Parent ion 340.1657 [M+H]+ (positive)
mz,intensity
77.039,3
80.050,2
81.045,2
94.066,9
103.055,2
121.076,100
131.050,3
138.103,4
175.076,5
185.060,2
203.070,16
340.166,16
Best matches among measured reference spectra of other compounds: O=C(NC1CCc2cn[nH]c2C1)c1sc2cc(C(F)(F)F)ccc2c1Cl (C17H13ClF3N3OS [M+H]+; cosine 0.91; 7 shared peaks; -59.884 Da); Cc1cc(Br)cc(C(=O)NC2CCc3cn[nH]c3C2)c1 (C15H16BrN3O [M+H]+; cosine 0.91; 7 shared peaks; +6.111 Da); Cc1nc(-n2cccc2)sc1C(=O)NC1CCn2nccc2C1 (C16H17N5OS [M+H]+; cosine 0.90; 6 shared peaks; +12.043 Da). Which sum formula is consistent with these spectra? C19H21N3O3. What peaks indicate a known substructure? 77.039 = phenyl. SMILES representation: O=C(NC1CCc2cn[nH]c2C1)C1CC1c1ccc2c(c1)OCCO2. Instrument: Bruker timsTOF Pro 2. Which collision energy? 20/40/60 eV combined. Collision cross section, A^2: 194.0.
